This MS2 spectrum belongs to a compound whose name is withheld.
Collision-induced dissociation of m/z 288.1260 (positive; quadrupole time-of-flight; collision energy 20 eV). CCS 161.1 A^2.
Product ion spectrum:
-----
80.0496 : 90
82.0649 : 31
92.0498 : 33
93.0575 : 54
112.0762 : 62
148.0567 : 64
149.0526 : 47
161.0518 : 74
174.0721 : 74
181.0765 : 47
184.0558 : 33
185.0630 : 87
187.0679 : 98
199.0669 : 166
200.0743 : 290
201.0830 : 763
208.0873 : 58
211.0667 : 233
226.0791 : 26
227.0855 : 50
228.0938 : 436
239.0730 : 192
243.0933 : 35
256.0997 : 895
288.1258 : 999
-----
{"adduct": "[M+H]+", "formula": "C14H14FN5O", "smiles": "COC1CN(c2cccc(F)c2C#N)CC1c1c[nH]nn1"}
